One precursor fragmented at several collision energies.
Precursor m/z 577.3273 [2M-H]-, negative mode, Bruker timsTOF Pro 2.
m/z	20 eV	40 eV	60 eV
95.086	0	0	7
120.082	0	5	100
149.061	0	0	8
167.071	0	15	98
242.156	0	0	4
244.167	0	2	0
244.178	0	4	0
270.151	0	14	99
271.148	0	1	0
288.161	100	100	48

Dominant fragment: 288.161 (C17H22NO3-) at low energy, 120.082 (C8H10N-) at high energy.
fragments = 288.161 C17H22NO3-, 270.151 C17H20NO2-, 167.071 C9H11O3-, 120.082 C8H10N-
formula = C17H23NO3
smiles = C(C(=O)Nc1cccc(CC)c1)C1(C(=O)O)CCCCC1
